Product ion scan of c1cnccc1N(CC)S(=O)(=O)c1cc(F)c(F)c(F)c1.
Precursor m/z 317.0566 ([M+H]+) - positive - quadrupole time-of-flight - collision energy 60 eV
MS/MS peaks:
| mz | INTENSITY | ion |
| :--- | :--- | :--- |
| 67.0419 | 2 |  |
| 78.0342 | 3 | C5H4N+ |
| 79.0420 | 9 | C5H5N+ |
| 80.0499 | 10 | C5H6N+ |
| 94.0529 | 3 | C5H6N2+ |
| 107.0608 | 100 | C6H7N2+ |
| 121.0764 | 3 | C7H9N2+ |
CCS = 165.8
